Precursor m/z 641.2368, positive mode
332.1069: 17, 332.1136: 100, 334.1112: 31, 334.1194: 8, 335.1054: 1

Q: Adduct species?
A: [2M+Na]+
Q: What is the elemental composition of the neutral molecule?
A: C15H20ClN3O2
Q: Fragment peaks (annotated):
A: 332.1136 C15H20ClN3NaO2+
Q: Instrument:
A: Bruker timsTOF Pro 2
Q: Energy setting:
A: 40 eV
Q: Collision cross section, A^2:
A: 238.6
